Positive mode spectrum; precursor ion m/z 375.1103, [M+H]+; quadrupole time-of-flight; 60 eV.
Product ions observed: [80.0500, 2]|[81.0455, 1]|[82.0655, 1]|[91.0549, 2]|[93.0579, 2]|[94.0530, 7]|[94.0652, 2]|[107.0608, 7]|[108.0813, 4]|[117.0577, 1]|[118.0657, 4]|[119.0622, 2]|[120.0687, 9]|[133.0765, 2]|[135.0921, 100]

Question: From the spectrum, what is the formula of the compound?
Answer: C15H17F3N4O2S
Question: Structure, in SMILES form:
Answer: CN(Cc1cn2c(n1)CCCC2)S(=O)(=O)c1ccc(C(F)(F)F)nc1
